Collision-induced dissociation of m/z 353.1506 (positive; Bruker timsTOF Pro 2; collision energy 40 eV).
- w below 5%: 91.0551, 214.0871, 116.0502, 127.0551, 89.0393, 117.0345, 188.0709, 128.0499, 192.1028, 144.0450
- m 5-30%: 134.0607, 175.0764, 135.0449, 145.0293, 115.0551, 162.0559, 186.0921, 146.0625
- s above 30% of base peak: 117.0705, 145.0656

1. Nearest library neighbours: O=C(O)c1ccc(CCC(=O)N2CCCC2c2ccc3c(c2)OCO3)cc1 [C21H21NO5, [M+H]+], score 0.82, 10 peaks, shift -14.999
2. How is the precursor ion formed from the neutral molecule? [M+H]+
3. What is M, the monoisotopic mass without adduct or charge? 352.1423
4. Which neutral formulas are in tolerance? C20H20N2O4 (+2.9 ppm), C11H23F3N2O7 (-6.9 ppm), C16H22FN4O2P (-8.9 ppm), C14H25ClN2O6 (+9.1 ppm); 73 CHNOPSFCl formulas within 10 ppm
5. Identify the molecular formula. C20H20N2O4
6. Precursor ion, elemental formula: C20H21N2O4+
7. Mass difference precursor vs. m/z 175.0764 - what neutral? C9H10N2O2
8. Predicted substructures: amide, benzene ring, pyrrolidine
9. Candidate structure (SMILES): O1COc2ccc(C3CCCN3C(=O)Cc3ccccc3C(N)=O)cc21
10. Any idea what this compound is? 2-{2-[2-(1,3-dioxaindan-5-yl)pyrrolidin-1-yl]-2-oxoethyl}benzamide
